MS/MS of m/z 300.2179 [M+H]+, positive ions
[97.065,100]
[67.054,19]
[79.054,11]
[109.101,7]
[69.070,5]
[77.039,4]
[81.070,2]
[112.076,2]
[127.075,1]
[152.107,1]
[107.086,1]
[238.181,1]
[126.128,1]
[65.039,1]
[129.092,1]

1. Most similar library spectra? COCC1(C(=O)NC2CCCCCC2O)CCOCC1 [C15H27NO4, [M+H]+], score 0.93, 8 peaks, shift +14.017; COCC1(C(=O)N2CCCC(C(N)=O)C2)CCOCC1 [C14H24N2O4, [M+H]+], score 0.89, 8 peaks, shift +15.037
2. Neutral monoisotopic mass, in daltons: 299.2097
3. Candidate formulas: C16H29NO4 (+3.2 ppm), C16H30ClN3 (-7.4 ppm), C9H26FN7O3 (+8.4 ppm); 7 CHNOPSFCl formulas within 10 ppm
4. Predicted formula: C16H29NO4
5. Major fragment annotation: 109.101 C8H13+; 97.065 C6H9O+; 79.054 C6H7+; 77.039 C6H5+; 69.070 C5H9+; 67.054 C5H7+
6. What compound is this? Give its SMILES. COCC1(C(=O)NCC2CCCC(CO)C2)CCOCC1
7. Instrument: Bruker timsTOF Pro 2
8. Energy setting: 40 eV
9. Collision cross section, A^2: 171.1
